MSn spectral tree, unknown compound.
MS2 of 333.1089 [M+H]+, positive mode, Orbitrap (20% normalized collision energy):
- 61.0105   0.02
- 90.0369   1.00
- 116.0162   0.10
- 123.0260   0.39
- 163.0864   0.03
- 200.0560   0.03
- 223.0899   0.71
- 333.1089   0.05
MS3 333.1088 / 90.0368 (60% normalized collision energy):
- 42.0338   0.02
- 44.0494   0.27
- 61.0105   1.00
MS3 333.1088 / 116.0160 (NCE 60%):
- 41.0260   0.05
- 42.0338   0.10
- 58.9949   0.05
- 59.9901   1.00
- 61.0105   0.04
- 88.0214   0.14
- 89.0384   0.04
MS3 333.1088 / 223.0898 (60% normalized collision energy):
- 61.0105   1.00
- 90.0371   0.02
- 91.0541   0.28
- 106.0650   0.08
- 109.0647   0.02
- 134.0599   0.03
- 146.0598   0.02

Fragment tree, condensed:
C17H21N2OS2+, minus C14H13NOS gives C3H8NS+
C17H21N2OS2+, minus C13H15NS gives C4H6NOS+
C17H21N2OS2+, minus C6H6S gives C11H15N2OS+
Give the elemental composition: C17H20N2OS2
What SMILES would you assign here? Cc1ccccc1NC(=O)N1CCSC(c2cccs2)CC1
